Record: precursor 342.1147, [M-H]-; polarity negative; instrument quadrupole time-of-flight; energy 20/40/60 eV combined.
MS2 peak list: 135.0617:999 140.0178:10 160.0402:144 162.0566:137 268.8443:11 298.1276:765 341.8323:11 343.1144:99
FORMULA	C19H18FNO4
NAME	4-({[1-(3-fluorophenyl)cyclopropyl]formamido}methyl)-2-methoxybenzoic acid
SMILES	COc1cc(CNC(=O)C2(c3cccc(F)c3)CC2)ccc1C(=O)O
